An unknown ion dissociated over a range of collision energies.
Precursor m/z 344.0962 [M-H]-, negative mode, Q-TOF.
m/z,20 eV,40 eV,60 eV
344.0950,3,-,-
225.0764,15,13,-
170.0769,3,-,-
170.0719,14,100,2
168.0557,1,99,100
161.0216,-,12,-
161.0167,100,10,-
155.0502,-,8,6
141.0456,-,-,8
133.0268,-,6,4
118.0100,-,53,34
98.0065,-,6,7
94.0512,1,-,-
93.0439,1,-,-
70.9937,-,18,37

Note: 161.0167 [C5H3F2N2O2-] is the top peak at low CE, replaced by 168.0557 [C10H6N3-] once the energy is high.
FORMULA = C16H13F2N5O2
NAME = 3-{5-[4-(difluoromethyl)-1,3-oxazole-5-carbonyl]-3H,4H,5H,6H,7H-imidazo[4,5-c]pyridin-4-yl}pyridine
SMILES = O=C(c1ocnc1C(F)F)N1CCc2nc[nH]c2C1c1cccnc1
